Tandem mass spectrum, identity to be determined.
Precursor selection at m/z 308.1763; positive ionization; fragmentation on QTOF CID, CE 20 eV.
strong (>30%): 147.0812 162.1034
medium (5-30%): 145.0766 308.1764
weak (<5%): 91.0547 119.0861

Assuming [M+H]+, what neutral mass results? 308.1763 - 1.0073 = 307.1690 Da.
Taking C19H21N3O from the 17 candidates at 10 ppm (+1.8 ppm error, RDBE 11).
Annotated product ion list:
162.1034 C9H12N3+, loss of C10H10O
147.0812 C10H11O+, loss of C9H11N3
145.0766 C9H9N2+, loss of C10H13NO
91.0547 C7H7+, loss of C12H15N3O; benzyl/tropylium
Interpreted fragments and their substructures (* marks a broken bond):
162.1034 *NCc1nc2ccccc2n1C
147.0812 *C1CCCOc2ccccc21
145.0766 *Cc1nc2ccccc2n1C
Best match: N-[(1-methyl-1H-1,3-benzodiazol-2-yl)methyl]-2,3,4,5-tetrahydro-1-benzoxepin-5-amine (C19H21N3O), SMILES O1CCCC(NCc2nc3ccccc3n2C)c2ccccc21
